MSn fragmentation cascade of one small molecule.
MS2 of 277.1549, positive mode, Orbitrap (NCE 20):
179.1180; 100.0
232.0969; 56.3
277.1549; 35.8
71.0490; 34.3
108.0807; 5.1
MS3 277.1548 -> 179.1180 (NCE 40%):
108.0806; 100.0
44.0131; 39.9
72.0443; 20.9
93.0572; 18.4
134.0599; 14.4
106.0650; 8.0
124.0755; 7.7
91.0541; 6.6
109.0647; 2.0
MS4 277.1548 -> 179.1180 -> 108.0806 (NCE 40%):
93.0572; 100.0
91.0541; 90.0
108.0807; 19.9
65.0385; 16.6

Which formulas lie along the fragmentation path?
C15H21N2O3+ -(C5H6O2)-> C10H15N2O+ -(C3H5NO)-> C7H10N+
Q: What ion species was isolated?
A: [M+H]+
Q: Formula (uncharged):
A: C15H20N2O3
Q: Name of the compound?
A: (2R)-N-[5-(ethylcarbamoyl)-2-methylphenyl]oxolane-2-carboxamide
Q: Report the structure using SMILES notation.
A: C(=O)(Nc1cc(C(=O)NCC)ccc1C)C1CCCO1
